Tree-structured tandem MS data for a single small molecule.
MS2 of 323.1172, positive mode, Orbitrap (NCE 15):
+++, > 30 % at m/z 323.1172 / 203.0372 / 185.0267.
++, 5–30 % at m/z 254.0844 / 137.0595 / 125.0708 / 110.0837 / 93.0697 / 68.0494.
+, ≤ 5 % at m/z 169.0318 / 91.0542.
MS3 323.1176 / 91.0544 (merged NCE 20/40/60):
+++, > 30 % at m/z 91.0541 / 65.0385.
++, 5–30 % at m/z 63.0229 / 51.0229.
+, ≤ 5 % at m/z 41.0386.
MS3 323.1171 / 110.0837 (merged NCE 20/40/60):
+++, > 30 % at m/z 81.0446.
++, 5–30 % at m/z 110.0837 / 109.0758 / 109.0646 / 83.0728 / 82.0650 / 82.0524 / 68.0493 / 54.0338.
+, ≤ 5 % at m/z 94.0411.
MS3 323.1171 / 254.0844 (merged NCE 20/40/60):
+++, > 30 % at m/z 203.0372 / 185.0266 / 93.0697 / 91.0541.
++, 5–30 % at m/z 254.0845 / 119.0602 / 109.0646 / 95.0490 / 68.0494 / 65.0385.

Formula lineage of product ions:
C14H19N4O3S+, minus C7H12N4O3S gives C7H7+
C14H19N4O3S+, minus C2H3N3 gives C12H16NO3S+
1. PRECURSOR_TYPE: [M+H]+
2. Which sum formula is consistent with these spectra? C14H18N4O3S
3. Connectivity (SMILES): COc1ccc(C)cc1S(=O)(=O)N1CCC(n2ccnn2)C1
